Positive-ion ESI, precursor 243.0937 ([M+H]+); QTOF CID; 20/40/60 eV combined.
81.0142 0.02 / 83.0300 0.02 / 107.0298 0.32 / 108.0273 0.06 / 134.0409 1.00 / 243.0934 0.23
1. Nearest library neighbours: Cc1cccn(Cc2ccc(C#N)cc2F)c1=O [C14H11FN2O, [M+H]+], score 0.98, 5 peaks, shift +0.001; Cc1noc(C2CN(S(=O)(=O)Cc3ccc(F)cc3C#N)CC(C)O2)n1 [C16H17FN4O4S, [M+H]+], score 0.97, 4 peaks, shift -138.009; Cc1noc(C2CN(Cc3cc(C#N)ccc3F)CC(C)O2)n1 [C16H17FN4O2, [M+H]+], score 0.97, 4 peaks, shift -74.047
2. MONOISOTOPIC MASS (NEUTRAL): 242.0855
3. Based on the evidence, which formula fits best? C14H11FN2O
4. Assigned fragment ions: 134.0409 C8H5FN+, 107.0298 C7H4F+
5. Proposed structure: Cc1ccn(Cc2ccc(C#N)cc2F)c(=O)c1
